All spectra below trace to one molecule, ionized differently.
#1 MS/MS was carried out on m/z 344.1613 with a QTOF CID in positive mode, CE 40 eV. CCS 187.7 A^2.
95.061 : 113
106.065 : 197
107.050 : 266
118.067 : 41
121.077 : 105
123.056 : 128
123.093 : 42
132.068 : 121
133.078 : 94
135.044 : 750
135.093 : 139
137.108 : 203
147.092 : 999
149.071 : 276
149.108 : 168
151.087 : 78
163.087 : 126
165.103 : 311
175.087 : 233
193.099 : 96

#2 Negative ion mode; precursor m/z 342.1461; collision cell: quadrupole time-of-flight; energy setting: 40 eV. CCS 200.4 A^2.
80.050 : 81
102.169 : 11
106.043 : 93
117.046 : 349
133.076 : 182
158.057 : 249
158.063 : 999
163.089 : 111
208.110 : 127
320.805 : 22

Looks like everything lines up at 343.1540 from 344.1613 as [M+H]+; 343.1534 from 342.1461 as [M-H]- neutral.
Formula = C18H21N3O4
Fragments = from the [M+H]+ precursor, 165.103 C9H13N2O+, 149.071 C8H9N2O+, 147.092 C9H11N2+, 135.044 C8H7O2+, 107.050 C7H7O+
Smiles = Cn1cc(C(=O)NCc2ccc(C(=O)O)cc2)c(C2CCOCC2)n1
